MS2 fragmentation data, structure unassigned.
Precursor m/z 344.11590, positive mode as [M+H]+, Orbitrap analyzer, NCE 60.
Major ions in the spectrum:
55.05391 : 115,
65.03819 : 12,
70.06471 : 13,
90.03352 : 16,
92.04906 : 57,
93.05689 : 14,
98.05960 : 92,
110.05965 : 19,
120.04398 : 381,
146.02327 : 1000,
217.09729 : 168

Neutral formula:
C18H18ClN3O2
Present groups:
amide, urea, benzene ring, pyrrolidine, aryl chloride
Annotation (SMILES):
O=C(Nc1ccc(C(=O)N2CCCC2)cc1)Nc1cccc(Cl)c1
Identity:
N-(3-chlorophenyl)-N'-[4-(1-pyrrolidinylcarbonyl)phenyl]urea
